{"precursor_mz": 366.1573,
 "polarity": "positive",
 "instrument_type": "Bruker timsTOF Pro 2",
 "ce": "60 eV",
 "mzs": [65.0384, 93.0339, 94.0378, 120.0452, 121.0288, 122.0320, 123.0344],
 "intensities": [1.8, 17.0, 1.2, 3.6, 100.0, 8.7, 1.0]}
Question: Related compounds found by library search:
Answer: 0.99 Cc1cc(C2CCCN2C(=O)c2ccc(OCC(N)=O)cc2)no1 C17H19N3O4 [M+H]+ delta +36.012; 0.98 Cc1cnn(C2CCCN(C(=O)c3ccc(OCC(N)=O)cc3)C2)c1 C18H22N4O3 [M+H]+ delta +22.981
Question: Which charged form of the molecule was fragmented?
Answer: [M+H]+
Question: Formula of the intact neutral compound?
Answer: C19H19N5O3
Question: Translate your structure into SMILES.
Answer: CCc1n[nH]c(-c2ccccc2NC(=O)c2ccc(OCC(N)=O)cc2)n1
